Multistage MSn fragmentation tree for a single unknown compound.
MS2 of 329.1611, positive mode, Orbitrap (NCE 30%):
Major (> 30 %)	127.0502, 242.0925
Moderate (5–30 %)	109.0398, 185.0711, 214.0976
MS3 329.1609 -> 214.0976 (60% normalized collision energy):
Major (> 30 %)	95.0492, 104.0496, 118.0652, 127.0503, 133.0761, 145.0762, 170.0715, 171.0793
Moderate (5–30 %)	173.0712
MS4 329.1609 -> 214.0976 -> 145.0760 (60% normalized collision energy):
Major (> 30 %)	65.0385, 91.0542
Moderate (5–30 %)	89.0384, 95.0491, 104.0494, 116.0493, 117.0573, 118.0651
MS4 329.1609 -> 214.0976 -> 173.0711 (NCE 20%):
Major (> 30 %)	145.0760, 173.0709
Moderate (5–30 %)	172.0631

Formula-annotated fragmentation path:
C17H21N4O3+ -(C5H9NO2)-> C12H12N3O+ -(C3H3NO)-> C9H9N2+
C17H21N4O3+ -(C5H9NO2)-> C12H12N3O+ -(C2H3N)-> C10H9N2O+
Adduct: [M+H]+
Formula: C17H20N4O3
Smiles: Cc1ccc(NC(=O)c2cn(C)cn2)cc1C(=O)N1CCOCC1
